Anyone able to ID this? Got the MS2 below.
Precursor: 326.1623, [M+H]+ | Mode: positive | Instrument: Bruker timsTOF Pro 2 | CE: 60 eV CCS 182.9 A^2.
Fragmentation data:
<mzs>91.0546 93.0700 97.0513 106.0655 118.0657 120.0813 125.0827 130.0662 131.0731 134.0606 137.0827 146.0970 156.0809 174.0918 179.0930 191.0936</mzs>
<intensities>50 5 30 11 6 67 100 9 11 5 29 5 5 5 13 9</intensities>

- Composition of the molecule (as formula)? C17H19N5O2
- Molecular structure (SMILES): Cc1cccc(N2CC(C(=O)N3CCCn4ncnc43)CC2=O)c1
